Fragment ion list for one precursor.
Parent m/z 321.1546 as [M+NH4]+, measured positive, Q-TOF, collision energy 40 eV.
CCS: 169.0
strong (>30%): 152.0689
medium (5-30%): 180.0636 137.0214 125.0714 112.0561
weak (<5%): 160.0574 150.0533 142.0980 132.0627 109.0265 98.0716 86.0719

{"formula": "C15H17N3O4", "smiles": "CCn1ccc(CC(=O)Nc2ccc(C(=O)O)c(OC)c2)n1"}
